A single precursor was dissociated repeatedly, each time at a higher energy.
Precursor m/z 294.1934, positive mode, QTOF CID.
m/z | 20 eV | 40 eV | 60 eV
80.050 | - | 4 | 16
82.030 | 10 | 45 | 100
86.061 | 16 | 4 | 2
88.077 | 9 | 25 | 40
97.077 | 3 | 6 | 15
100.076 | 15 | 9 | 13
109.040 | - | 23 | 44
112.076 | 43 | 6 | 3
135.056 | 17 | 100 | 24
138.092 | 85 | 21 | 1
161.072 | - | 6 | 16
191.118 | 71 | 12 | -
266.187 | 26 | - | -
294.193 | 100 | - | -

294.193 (C14H24N5O2+) rules the low-energy spectrum, and 82.030 (C4H4NO+) rules the high-energy one.
1. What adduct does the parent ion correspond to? [M+H]+
2. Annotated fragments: 138.092 C8H12NO+, 112.076 C6H10NO+, 88.077 C4H10NO+, 86.061 C4H8NO+, 82.030 C4H4NO+, 80.050 C5H6N+
3. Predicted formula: C14H23N5O2
4. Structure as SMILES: CN(CCO)Cc1cn(Cc2coc(C(C)(C)C)n2)nn1
